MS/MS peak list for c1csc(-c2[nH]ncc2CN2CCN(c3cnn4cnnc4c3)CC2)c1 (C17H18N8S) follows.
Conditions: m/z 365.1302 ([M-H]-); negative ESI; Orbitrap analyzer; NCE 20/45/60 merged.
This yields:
large	365.130 [C17H17N8S-]
medium	106.028 119.036 [C5H3N4-] 133.012 151.022 161.018 [C8H5N2S-] 162.026 [C8H6N2S-] 163.034 [C8H7N2S-] 176.094 [C8H10N5-] 203.105 [C9H11N6-]
small	107.991 121.052 [C5H5N4-] 134.007 [C7H4NS-] 159.043
